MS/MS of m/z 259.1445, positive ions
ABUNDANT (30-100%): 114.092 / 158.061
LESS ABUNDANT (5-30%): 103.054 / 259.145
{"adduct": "[M+H]+", "candidate_formulas": "C8H18N8S (-1.1 ppm), C15H18N2O2 (+1.5 ppm), C10H21F3N2S (-2.1 ppm), C12H19FN2O3 (-2.9 ppm), C14H23ClO2 (-5.6 ppm); 13 CHNOPSFCl formulas within 10 ppm", "formula": "C15H18N2O2", "fragments": "158.061 C10H8NO+, 114.092 C6H12NO+", "smiles": "CC1COCCN1Cc1ncc(-c2ccccc2)o1", "name": "3-methyl-4-[(5-phenyl-1,3-oxazol-2-yl)methyl]morpholine", "instrument": "Bruker timsTOF Pro 2", "collision_energy": "20 eV", "ccs": "162.9"}
